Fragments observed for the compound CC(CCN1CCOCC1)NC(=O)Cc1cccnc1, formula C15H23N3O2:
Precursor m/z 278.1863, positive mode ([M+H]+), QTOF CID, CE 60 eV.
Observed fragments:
120.045:100 92.050:94 100.076:10 65.039:5 70.066:2 148.088:2
